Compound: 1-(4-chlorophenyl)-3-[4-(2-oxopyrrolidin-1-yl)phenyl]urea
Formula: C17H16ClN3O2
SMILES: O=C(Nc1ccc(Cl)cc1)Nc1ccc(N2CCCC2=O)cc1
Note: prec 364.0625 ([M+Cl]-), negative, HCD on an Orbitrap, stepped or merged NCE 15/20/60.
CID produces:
- major: 126.0108; 175.0868 [C10H11N2O-]; 328.0854 [C17H15ClN3O2-]; 364.0629
- moderate: 201.0655
